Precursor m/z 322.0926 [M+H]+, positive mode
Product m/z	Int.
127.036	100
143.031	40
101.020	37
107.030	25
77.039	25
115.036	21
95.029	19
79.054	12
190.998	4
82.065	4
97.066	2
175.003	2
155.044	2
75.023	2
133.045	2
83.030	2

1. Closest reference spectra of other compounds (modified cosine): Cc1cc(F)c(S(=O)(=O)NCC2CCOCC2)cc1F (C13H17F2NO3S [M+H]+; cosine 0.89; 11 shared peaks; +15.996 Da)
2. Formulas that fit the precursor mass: C13H17F2NO4S (+2.1 ppm), C9H16FN7OS2 (+3.6 ppm), C8H18ClF2N5O2S (+4.8 ppm), C13H18ClF2N3S (-7.7 ppm); 64 CHNOPSFCl formulas within 10 ppm
3. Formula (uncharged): C13H17F2NO4S
4. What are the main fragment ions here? 190.998 C7H5F2O2S+, 127.036 C7H5F2+, 115.036 C6H5F2+, 107.030 C7H4F+, 95.029 C6H4F+, 82.065 C5H8N+, 79.054 C6H7+, 77.039 C6H5+
5. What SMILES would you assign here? Cc1cc(F)c(S(=O)(=O)NCC2CCC(CO)O2)c(F)c1
6. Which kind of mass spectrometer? Bruker timsTOF Pro 2
7. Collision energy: 60 eV
8. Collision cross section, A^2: 174.6
